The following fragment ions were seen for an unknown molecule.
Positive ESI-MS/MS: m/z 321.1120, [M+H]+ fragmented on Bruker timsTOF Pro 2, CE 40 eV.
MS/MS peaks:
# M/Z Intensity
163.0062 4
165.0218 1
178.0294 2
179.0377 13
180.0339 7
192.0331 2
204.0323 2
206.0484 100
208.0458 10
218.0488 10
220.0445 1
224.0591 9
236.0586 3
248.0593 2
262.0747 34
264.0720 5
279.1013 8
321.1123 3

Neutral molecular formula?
C15H17ClN4O2
Structure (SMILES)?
CC(=O)NCC1CN(c2ccc3cc(Cl)cnc3n2)CCO1
